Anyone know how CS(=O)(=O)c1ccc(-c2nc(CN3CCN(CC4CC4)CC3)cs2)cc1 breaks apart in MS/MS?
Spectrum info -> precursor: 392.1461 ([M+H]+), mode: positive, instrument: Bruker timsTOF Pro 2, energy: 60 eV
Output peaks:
MZ=70.9956|INT=0.538;MZ=83.0612|INT=0.255 C4H7N2+;MZ=84.0688|INT=0.264 C4H8N2+;MZ=85.0770|INT=0.088 C4H9N2+;MZ=97.0766|INT=0.262 C5H9N2+;MZ=98.0969|INT=0.522 C6H12N+;MZ=99.0918|INT=0.140 C5H11N2+;MZ=110.0976|INT=0.079 C7H12N+;MZ=111.0923|INT=0.072 C6H11N2+;MZ=125.1077|INT=0.125 C7H13N2+;MZ=138.1155|INT=0.077 C8H14N2+;MZ=153.1388|INT=0.072 C9H17N2+;MZ=161.0304|INT=0.113 C9H7NS+;MZ=173.0308|INT=0.110 C10H7NS+;MZ=182.0279|INT=0.683;MZ=252.0159|INT=1.000 C11H10NO2S2+
Collision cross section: 197.4
